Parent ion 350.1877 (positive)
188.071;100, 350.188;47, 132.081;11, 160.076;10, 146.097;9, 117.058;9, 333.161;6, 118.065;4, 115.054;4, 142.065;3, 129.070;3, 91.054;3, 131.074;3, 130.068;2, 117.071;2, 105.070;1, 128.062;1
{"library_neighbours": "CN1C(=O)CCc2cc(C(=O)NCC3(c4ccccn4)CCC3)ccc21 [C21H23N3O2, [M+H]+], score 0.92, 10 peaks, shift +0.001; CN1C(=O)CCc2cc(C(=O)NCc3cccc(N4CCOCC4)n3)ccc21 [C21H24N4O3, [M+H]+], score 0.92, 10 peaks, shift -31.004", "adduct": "[M+H]+", "formula": "C21H23N3O2", "smiles": "CN1C(=O)CCc2cc(C(=O)NCC3NCCc4ccccc43)ccc21", "instrument": "Bruker timsTOF Pro 2", "collision_energy": "20/40/60 eV combined", "ccs": "192.9"}
